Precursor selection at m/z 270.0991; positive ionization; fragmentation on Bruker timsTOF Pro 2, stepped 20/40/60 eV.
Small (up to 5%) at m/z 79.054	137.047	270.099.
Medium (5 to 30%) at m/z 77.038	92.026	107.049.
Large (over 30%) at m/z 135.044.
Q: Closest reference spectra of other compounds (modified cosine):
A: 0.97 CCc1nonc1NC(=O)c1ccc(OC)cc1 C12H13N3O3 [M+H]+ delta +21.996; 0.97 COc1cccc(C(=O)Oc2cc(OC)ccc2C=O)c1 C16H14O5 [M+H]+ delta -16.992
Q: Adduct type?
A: [M+H]+
Q: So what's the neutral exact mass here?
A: 269.0913
Q: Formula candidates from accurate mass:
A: C10H20FNO2S2 (-0.5 ppm), C13H11N5O2 (+2.0 ppm), C9H19NO6S (-5.5 ppm), C10H17F2NO3S (+7.8 ppm), C6H16FN7S2 (+9.5 ppm); 19 CHNOPSFCl formulas within 10 ppm
Q: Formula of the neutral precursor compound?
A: C13H11N5O2
Q: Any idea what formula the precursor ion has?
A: C13H12N5O2+
Q: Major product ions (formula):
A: 135.044 C8H7O2+; 107.049 C7H7O+; 77.038 C6H5+
Q: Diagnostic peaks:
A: 135.044 = methylenedioxybenzyl or methoxybenzoyl; 77.038 = phenyl
Q: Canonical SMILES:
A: COc1ccc(C(=O)Nc2ccnc3ncnn23)cc1
